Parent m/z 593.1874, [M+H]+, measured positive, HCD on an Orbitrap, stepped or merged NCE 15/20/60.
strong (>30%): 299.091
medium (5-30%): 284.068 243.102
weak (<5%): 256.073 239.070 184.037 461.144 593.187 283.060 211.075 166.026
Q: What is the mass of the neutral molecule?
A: 592.1792
Q: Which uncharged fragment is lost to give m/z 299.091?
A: C11H18O9
Q: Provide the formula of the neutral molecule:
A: C28H32O14
Q: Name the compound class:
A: Phenylpropanoids and polyketides > Isoflavonoids > Isoflavonoid O-glycosides
Q: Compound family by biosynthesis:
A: Shikimates and Phenylpropanoids > Isoflavonoids
Q: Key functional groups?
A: alcohol, methoxy, glycoside, benzene ring
Q: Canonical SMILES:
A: O(c1cc2occ(-c3ccc(OC)cc3)c(=O)c2cc1OC)C1OC(COC2OCC(O)(CO)C2O)C(O)C(O)C1O
Q: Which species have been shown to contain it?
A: Glycosmis pentaphylla
